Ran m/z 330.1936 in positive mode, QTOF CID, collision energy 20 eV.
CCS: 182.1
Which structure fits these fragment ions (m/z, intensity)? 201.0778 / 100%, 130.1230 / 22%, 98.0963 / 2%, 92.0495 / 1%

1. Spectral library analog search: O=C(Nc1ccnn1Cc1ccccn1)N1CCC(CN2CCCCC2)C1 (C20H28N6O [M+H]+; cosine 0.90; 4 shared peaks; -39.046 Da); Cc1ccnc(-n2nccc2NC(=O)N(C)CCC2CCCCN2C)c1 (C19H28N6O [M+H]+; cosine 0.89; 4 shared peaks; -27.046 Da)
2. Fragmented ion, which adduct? [M+H]+
3. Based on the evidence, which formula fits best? C17H23N5O2
4. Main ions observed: 201.0778 C10H9N4O+, 130.1230 C7H16NO+
5. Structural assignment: COCC1CCN(C(=O)Nc2ccnn2Cc2ccccn2)CC1
